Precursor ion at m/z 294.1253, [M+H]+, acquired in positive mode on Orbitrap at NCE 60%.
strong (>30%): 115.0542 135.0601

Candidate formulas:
C16H20ClNO2 (-0.8 ppm), C14H16FN3O3 (+1.5 ppm), C10H20F4NO2P (+4.2 ppm); 15 CHNOPSFCl formulas within 5 ppm
Formula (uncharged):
C14H16FN3O3
Give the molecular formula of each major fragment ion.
135.0601 C9H8F+; 115.0542 C9H7+
